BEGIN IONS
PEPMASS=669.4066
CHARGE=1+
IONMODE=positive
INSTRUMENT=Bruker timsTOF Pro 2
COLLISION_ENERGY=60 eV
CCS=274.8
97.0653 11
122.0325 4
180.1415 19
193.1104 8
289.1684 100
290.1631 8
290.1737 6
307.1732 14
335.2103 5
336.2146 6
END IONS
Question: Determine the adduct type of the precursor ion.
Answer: [2M+H]+
Question: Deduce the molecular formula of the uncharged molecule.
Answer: C17H26N4O3
Question: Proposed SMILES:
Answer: CCOC(=O)c1ncn(C2CCN(C(=O)C3CC3CC)CC2)c1N
